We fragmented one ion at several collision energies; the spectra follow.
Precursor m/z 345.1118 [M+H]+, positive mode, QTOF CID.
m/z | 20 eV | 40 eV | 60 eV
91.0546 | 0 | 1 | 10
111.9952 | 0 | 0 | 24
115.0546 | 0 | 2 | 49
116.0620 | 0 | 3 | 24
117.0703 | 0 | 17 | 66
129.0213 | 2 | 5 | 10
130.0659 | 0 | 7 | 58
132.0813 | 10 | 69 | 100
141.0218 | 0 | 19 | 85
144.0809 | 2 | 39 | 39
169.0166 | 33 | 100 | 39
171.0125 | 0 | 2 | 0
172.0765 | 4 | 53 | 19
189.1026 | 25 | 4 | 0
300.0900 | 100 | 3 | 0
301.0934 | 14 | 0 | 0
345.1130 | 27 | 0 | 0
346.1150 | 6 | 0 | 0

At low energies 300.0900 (C16H15ClN3O+) dominates the spectrum; 132.0813 (C9H10N+) does so at high energies.
Proposed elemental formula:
C17H17ClN4O2
Structure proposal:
NC(=O)C1Cc2ccccc2CN1CC(=O)Nc1ccc(Cl)cn1
